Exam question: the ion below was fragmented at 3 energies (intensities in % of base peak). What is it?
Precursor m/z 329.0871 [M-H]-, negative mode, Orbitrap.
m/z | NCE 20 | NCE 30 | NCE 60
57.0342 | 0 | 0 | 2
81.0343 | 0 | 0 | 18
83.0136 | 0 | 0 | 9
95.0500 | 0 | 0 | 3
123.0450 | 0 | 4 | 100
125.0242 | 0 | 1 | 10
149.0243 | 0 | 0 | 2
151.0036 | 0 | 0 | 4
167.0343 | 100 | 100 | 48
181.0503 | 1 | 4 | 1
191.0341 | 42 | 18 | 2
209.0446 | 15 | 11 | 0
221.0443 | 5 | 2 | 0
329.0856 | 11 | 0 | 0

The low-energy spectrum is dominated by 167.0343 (C8H7O4-), the high-energy spectrum by 123.0450 (C7H7O2-).
- Annotate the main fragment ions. 209.0446 C10H9O5-, 191.0341 C10H7O4-, 167.0343 C8H7O4-, 123.0450 C7H7O2-, 81.0343 C5H5O-
- Formula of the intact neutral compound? C14H18O9
- Pathway/superclass/class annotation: Polyketides > Phloroglucinols > Acyl phloroglucinols
- Name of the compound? Phloracetophenone 4'-O-glucoside
- Resolved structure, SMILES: CC(=O)c1c(O)cc(OC2OC(CO)C(O)C(O)C2O)cc1O
- Which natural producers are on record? Rhododendron ferrugineum, Bursera simaruba
